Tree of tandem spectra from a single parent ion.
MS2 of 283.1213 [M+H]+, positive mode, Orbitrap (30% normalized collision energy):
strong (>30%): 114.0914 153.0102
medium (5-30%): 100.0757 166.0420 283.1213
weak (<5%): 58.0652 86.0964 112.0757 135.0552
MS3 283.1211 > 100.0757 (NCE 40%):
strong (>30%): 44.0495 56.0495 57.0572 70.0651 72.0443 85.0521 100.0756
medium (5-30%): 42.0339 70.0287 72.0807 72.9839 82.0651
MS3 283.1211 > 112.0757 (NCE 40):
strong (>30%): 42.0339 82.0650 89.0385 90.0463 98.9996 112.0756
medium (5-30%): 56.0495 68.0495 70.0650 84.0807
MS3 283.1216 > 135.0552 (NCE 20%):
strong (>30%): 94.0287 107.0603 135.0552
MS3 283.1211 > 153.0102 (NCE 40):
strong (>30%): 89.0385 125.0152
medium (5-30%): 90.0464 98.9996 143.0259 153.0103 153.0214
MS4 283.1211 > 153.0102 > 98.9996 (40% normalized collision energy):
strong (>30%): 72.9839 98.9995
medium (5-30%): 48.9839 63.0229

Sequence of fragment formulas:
C14H20ClN2O2+ -(C9H10ClNO)-> C5H10NO+
C14H20ClN2O2+ -(C8H10ClNO)-> C6H10NO+
C14H20ClN2O2+ -(C6H14N2O)-> C8H6ClO+ -(C3H2O)-> C5H4Cl+
Provide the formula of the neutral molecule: C14H19ClN2O2
Write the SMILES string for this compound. Cc1ccc(C(=O)NCC2CN(C)CCO2)cc1Cl
